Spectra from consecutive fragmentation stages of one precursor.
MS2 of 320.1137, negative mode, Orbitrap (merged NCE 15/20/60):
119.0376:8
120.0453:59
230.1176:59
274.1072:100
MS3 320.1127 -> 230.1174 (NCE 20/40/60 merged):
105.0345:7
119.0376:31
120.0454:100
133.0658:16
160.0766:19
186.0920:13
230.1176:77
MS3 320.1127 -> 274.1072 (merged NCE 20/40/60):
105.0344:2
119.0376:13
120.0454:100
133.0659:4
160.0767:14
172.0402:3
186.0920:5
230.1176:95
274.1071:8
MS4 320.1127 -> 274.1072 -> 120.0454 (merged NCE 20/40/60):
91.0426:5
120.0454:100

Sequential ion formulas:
C16H18NO6- -(C2H2O4)-> C14H16NO2-
C16H18NO6- -(CH2O2)-> C15H16NO4- -(C8H10O3)-> C7H6NO-
Precursor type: [M+HCOO]-
Formula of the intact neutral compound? C15H17NO4
Based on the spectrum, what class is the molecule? Benzenoids > Benzene and substituted derivatives > Benzoyl derivatives
SMILES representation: CC(O)C=CC1OC(=O)CC1Nc1ccc(C=O)cc1
Exam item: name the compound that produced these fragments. Obscurolide A2
